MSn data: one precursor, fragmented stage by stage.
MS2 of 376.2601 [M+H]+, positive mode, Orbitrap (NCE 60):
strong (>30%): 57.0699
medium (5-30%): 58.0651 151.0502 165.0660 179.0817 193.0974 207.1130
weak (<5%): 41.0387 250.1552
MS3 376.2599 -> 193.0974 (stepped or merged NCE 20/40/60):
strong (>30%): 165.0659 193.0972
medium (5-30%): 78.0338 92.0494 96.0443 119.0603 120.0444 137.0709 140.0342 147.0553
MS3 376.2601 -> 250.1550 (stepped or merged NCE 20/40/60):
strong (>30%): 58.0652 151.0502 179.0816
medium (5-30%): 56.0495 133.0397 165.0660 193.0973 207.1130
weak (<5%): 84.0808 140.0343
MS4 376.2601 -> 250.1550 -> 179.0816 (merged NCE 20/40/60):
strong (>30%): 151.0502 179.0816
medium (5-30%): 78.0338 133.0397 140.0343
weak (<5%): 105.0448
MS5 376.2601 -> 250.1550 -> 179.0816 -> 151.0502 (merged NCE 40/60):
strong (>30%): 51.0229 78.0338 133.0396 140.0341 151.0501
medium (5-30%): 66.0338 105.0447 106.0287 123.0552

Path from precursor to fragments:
C21H34N3O3+ -(C11H21NO)-> C10H13N2O2+
C21H34N3O3+ -(C8H14O)-> C13H20N3O2+ -(C4H9N)-> C9H11N2O2+ -(C2H4)-> C7H7N2O2+
{"formula": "C21H33N3O3", "smiles": "CCOC(=O)c1ccc(N2CCCN(C(=O)C(C)C(CC)CC)CC2)nc1"}
